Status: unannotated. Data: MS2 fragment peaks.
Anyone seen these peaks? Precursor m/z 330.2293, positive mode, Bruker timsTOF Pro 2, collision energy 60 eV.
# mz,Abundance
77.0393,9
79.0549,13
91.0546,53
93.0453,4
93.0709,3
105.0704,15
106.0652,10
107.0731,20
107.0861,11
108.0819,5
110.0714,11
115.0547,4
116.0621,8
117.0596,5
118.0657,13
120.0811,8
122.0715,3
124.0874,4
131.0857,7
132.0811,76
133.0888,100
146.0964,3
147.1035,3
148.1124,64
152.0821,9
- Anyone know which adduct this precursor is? [M+H]+
- Anyone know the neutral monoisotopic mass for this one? 329.2216
- Determine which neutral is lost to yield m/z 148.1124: C8H14N4O
- Identify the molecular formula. C18H27N5O
- rdbe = 8
- Canonical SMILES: Cc1nc(C(C)C)ccc1CN(C)CC1OCCC1c1ncn[nH]1
